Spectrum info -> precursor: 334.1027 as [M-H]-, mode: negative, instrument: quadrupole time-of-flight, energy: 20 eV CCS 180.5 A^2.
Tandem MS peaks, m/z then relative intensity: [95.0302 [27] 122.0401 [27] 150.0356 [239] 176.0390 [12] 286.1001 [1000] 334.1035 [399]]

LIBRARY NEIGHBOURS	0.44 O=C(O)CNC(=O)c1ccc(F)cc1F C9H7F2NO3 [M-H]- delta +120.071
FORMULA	C16H18FN3O2S
FRAGMENTS	286.1001 C15H13FN3O2-
NAME	1-(3-fluorophenyl)-3-{2-[(methylsulfanyl)methyl]pyrrolidine-1-carbonyl}-1H-pyrazol-4-ol
SMILES	CSCC1CCCN1C(=O)c1nn(-c2cccc(F)c2)cc1O
